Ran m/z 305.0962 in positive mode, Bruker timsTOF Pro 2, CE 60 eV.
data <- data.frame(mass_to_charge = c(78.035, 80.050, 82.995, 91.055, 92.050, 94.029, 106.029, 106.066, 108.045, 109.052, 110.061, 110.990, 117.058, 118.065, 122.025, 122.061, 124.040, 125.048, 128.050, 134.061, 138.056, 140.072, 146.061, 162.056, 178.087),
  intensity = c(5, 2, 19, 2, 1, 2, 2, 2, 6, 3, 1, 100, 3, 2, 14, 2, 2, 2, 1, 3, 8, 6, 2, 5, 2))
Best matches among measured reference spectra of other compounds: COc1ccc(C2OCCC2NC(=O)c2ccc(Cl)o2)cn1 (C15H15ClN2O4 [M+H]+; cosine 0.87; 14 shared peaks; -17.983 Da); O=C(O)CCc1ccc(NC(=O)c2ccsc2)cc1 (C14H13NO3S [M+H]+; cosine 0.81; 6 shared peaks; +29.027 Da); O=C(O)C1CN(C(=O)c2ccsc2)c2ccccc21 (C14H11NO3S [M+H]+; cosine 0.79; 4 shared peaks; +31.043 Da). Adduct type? [M+H]+. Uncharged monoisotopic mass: 304.0882. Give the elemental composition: C15H16N2O3S. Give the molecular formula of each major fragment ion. 162.056 C9H8NO2+, 140.072 C7H10NO2+, 138.056 C7H8NO2+, 122.025 C6H4NO2+, 110.990 C5H3OS+, 108.045 C6H6NO+, 82.995 C4H3S+, 78.035 C5H4N+. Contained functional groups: amide; methoxy; pyridine; thiophene. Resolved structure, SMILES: COc1ccc(C2OCCC2NC(=O)c2ccsc2)cn1.
